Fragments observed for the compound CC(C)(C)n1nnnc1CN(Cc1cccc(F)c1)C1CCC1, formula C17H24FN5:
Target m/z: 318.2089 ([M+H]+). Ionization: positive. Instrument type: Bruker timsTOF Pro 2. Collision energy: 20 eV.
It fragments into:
- +++, above 30% of base peak: 192.1193 [C12H15FN+]
- ++, 5-30%: 262.1470 [C13H17FN5+]
- +, below 5%: 318.2080 [C17H25FN5+]
CCS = 174.6
